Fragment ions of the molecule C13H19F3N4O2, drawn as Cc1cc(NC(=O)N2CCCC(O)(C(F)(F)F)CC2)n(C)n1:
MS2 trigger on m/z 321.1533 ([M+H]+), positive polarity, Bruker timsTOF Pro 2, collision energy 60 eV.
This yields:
over 30%: 138.067
5 to 30%: 110.072 / 123.043
up to 5%: 69.046 / 83.026 / 95.061 / 109.046
